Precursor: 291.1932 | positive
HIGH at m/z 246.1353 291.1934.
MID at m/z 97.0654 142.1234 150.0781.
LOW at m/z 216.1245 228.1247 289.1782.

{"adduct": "[M+H]+", "candidate_formulas": "C14H22N6O (+1.4 ppm), C11H23FN6O2 (-2.5 ppm), C12H27N4O2P (-4.3 ppm), C19H24F2 (+4.5 ppm); 12 CHNOPSFCl formulas within 10 ppm", "formula": "C14H22N6O", "precursor_ion": "C14H23N6O+", "neutral_losses": "C2H7N (dimethylamine or ethylamine) to 246.1353", "smiles": "Cc1nnc2ccc(NCC3(N(C)C)CCOCC3)nn12", "instrument": "Bruker timsTOF Pro 2", "collision_energy": "20 eV", "ccs": "174.6"}
